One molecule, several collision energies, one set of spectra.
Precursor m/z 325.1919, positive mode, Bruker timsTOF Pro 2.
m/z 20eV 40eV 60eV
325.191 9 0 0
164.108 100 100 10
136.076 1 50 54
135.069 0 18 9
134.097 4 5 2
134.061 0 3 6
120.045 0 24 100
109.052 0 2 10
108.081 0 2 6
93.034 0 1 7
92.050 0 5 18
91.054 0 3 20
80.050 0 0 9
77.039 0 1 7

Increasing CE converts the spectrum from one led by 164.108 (C10H14NO+) to one led by 120.045 (C7H6NO+).
ADDUCT	[M+H]+
FORMULA	C20H24N2O2
SMILES	CCOc1ccccc1NC(C)C(=O)N1CCc2ccccc2C1
